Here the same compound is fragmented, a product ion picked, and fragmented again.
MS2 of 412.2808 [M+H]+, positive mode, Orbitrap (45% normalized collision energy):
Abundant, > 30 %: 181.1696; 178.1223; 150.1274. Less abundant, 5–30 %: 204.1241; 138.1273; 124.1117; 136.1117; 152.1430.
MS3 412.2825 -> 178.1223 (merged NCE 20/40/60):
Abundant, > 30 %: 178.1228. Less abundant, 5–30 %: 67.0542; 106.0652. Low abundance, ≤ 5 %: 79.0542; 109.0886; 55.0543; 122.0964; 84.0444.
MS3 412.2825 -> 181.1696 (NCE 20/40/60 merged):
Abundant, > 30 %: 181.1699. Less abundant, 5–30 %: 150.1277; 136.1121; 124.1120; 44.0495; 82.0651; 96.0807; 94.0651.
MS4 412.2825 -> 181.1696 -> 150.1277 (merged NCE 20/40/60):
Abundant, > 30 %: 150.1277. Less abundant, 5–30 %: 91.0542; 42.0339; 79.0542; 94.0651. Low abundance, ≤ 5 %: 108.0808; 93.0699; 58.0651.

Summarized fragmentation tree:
C22H34N7O+ -(C11H18N6)-> C11H16NO+
C22H34N7O+ -(C11H13N5O)-> C11H21N2+ -(CH5N)-> C10H16N+
What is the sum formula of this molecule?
C22H33N7O
Give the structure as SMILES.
Cc1cc(C)nc(-n2nc(C)cc2NC(=O)CN2CCCC3(CCN(C)CC3)C2)n1
